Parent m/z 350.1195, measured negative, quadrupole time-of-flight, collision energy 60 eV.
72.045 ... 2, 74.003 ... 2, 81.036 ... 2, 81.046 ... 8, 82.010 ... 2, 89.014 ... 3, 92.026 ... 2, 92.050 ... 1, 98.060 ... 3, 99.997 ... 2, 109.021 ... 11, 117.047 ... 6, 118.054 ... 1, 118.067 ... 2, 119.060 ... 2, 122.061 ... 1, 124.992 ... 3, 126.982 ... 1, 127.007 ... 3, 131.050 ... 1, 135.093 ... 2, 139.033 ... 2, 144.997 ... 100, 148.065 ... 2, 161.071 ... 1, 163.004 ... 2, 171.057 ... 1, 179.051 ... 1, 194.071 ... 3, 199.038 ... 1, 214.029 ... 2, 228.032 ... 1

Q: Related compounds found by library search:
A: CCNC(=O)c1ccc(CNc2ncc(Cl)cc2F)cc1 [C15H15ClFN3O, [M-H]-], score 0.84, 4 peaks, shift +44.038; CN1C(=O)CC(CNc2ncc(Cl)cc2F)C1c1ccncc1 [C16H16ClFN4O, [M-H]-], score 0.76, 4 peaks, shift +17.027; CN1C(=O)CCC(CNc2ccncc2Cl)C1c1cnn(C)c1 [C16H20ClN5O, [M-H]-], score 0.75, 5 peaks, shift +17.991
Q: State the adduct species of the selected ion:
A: [M-H]-
Q: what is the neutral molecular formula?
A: C16H19ClFN5O
Q: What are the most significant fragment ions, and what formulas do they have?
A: 144.997 C5H3ClFN2-; 109.021 C5H2FN2-; 89.014 C5HN2-; 81.046 C4H5N2-
Q: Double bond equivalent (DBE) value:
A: 9
Q: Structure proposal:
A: CN1C(=O)CCC(CNc2ncc(Cl)cc2F)C1c1cnn(C)c1
Q: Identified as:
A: (5R,6S)-5-{[(5-chloro-3-fluoropyridin-2-yl)amino]methyl}-1-methyl-6-(1-methyl-1H-pyrazol-4-yl)piperidin-2-one
